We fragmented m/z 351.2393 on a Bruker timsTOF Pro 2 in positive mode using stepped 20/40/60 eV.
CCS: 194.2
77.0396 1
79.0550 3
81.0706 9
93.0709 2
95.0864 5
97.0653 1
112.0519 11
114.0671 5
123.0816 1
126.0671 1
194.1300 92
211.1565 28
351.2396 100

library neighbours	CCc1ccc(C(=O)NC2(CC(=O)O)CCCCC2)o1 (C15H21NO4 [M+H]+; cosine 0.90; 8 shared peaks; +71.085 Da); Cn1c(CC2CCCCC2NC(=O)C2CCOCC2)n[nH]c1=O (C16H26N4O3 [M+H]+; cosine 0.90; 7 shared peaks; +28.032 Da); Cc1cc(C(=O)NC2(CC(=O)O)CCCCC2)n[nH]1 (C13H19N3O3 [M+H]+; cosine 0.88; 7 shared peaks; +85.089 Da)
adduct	[M+H]+
neutral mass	350.2318
formula	C18H30N4O3
fragments	211.1565 C10H19N4O+, 194.1300 C10H16N3O+, 112.0519 C4H6N3O+, 95.0864 C7H11+, 81.0706 C6H9+
smiles	N(C(=O)CCC1CCOCC1)C1CCCCC1Cc1n[nH]c(=O)n1C
